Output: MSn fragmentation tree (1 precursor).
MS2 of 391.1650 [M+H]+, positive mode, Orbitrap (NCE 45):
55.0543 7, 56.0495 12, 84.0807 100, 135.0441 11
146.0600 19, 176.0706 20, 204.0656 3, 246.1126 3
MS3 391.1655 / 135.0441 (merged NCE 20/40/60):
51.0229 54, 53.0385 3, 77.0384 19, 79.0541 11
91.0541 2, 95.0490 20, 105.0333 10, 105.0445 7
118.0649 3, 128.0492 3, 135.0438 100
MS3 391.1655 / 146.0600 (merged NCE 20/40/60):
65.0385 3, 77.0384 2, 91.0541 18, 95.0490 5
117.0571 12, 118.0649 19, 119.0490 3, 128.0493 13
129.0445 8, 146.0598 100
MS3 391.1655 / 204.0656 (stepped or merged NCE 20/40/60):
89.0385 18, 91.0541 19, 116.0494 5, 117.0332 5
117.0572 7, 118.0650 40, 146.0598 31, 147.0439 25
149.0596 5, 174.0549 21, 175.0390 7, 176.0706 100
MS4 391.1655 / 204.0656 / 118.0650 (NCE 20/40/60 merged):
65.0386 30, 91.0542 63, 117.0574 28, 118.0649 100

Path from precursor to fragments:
C23H23N2O4+, minus C15H16N2O2 gives C8H7O2+
C23H23N2O4+, minus C14H15NO3 gives C9H8NO+
C23H23N2O4+, minus C12H13NO gives C11H10NO3+, minus C3H2O3 gives C8H8N+
Elemental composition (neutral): C23H22N2O4
Identify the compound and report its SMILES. O=C(Cc1ccc2c(c1)OCO2)N1CCC(Oc2cccc3cccnc23)CC1
